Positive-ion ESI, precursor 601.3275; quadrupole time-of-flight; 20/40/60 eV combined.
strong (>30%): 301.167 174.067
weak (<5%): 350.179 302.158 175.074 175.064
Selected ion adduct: [2M+H]+. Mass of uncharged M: 300.1586. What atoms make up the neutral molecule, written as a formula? C16H20N4O2. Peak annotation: 301.167 C16H21N4O2+, 174.067 C9H8N3O+. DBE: 9. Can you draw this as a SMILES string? O=C(NCc1ccn2ccnc2c1)N1CCOCC1C1CC1.
